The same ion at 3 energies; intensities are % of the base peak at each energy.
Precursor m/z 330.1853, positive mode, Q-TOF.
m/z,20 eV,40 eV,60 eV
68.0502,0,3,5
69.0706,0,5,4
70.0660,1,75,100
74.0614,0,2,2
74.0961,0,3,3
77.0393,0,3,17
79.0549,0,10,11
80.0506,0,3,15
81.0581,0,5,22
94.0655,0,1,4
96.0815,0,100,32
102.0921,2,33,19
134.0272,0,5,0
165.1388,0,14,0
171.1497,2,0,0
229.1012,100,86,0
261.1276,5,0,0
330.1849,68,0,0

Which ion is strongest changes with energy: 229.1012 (C10H17N2O2S+) at the low end, 70.0660 (C4H8N+) at the high end.
Question: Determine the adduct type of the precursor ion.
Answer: [M+H]+
Question: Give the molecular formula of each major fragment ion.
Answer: 229.1012 C10H17N2O2S+, 102.0921 C5H12NO+, 96.0815 C6H10N+, 81.0581 C5H7N+, 80.0506 C5H6N+, 79.0549 C6H7+, 77.0393 C6H5+, 70.0660 C4H8N+
Question: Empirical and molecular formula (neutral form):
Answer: C15H27N3O3S
Question: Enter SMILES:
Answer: CCN(CC)C(=O)C1CCCN1S(=O)(=O)CC(C)(C)CC#N
